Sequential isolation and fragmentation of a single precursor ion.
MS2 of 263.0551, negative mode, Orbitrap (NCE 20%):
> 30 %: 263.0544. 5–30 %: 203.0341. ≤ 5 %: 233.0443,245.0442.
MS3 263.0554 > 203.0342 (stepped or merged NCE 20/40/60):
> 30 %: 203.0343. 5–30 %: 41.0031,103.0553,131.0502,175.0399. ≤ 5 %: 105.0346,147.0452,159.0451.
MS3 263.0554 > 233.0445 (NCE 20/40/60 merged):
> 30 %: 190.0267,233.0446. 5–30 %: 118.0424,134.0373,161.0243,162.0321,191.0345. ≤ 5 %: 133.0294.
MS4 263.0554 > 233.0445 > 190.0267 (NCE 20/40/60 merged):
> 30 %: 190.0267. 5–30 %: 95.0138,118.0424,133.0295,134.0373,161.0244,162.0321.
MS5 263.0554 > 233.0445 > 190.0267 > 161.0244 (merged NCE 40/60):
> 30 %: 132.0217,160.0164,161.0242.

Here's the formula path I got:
C13H11O6- -(C2H4O2)-> C11H7O4-
C13H11O6- -(CH2O)-> C12H9O5- -(C2H3O)-> C10H6O4- -(CHO)-> C9H5O3-
Question: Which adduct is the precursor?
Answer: [M-H]-
Question: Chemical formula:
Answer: C13H12O6
Question: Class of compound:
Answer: 1-benzopyrans
Question: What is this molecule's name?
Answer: Penialidin F
Question: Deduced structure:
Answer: CC1(O)Cc2oc3cc(O)c(O)cc3c(=O)c2CO1
